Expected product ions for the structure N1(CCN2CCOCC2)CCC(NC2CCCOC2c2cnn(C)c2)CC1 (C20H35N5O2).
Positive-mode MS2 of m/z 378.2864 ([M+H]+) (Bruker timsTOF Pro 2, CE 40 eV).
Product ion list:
             m/z    abundance (%)            label
--------------------------------------------------
        110.0968                9          C7H12N+
        112.0763                9         C6H10NO+
        112.1126               61          C7H14N+
        114.0918              100         C6H12NO+
        165.1029               43        C9H13N2O+
        167.1189               12        C9H15N2O+
        197.1661               12       C11H21N2O+
        291.2185               96       C16H27N4O+
